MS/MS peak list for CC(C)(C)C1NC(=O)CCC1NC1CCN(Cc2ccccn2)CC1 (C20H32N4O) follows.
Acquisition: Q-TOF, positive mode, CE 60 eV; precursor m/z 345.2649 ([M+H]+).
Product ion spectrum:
# strong (over 30%)
92.0497 [C6H6N+] 121.0763 [C7H9N2+]
# medium (5 to 30%)
68.0499 [C4H6N+] 82.0654 [C5H8N+] 83.0730 [C5H9N+] 117.0576 [C8H7N+] 144.0811 [C10H10N+] 175.1240 [C11H15N2+]
CCS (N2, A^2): 194.9
